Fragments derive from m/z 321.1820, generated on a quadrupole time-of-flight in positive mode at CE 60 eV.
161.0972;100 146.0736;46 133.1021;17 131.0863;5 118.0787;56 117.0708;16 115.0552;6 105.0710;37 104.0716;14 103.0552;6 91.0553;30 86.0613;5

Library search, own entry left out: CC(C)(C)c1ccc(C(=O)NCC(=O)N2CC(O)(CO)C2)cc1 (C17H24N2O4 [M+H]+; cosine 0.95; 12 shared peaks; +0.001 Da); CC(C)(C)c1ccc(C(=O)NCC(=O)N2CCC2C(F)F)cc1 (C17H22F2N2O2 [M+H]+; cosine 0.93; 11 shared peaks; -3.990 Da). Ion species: [M+H]+. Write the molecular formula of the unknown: C17H24N2O4. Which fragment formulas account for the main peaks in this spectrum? 161.0972 C11H13O+, 146.0736 C10H10O+, 133.1021 C10H13+, 118.0787 C9H10+, 117.0708 C9H9+. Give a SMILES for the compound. CC(C)(C)c1ccc(C(=O)NCC(=O)N2CC(O)C(O)C2)cc1.
